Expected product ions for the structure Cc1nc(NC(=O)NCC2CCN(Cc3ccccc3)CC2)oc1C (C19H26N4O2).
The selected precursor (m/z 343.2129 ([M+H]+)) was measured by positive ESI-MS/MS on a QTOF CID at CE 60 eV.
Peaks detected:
peak_mz 113.071 y 6 assignment C5H9N2O+
peak_mz 105.034 y 13
peak_mz 91.054 y 100 assignment C7H7+
peak_mz 77.039 y 4 assignment C6H5+
peak_mz 70.065 y 2 assignment C4H8N+
peak_mz 65.039 y 3 assignment C5H5+
